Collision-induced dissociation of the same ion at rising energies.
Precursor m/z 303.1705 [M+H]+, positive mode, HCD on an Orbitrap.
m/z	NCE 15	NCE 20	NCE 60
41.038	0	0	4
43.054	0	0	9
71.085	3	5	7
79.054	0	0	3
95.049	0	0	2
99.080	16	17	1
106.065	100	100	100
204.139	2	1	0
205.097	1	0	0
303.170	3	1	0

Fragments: 106.065 C7H8N+, 99.080 C6H11O+
Formula: C17H22N2O3
Smiles: C(CCCC)C(=O)N(CN1C(=O)CCC1=O)c1ccccc1
